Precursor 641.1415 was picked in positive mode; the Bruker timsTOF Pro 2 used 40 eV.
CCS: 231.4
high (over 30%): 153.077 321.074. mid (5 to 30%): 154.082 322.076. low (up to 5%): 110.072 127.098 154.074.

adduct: [2M+H]+
formula: C10H11F3N6OS
smiles: Cc1nnc(CNC(=O)Nc2nc(C(F)(F)F)cs2)n1C
